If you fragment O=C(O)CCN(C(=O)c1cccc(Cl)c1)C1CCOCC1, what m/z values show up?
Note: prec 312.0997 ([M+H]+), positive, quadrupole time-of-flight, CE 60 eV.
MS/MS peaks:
74.016 [4] (C6H2+)
75.024 [7] (C6H3+)
111.000 [100] (C6H4Cl+)
138.996 [43] (C7H4ClO+)
CCS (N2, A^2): 169.1
